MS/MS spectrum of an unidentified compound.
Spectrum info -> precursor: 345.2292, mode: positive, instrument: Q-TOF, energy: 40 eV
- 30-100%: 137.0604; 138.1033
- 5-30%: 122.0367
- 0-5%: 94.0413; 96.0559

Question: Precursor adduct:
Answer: [M+H]+
Question: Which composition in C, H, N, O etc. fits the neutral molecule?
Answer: C19H28N4O2
Question: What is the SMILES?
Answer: COc1cc(CNCc2nnc3n2CCCCC3)ccc1OC(C)C
